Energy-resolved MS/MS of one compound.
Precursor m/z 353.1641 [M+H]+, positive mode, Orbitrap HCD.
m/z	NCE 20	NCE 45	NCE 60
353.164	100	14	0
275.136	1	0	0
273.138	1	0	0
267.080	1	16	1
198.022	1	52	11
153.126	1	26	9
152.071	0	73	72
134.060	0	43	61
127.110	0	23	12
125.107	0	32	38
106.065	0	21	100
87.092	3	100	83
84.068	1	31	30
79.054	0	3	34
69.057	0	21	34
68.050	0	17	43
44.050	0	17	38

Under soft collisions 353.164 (C16H25N4O3S+) leads; under hard collisions 106.065 (C7H8N+) leads.
1. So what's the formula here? C16H24N4O3S
2. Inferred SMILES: Cc1ccc(S(=O)(=O)N2CCC(N3CCNCC3)C2)cc1C(N)=O
